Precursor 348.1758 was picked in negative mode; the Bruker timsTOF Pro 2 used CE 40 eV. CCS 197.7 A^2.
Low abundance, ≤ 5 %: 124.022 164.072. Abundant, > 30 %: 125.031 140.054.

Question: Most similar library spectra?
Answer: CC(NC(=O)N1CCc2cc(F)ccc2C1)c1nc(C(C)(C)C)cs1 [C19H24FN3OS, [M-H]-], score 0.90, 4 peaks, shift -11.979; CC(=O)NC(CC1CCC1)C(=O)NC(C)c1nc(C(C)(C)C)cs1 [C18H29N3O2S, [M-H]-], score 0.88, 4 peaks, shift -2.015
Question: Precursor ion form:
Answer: [M-H]-
Question: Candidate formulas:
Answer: C18H27N3O2S (+1.9 ppm), C11H24FN9OS (+6.4 ppm), C11H27F3N5O2P (-6.8 ppm), C10H26ClF2N7O2 (+7.5 ppm); 39 CHNOPSFCl formulas within 10 ppm
Question: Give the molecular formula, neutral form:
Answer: C18H27N3O2S
Question: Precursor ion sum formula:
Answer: C18H26N3O2S-
Question: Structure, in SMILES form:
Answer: CC(NC(=O)C1CC(=O)N(CC2CC2)C1)c1nc(C(C)(C)C)cs1
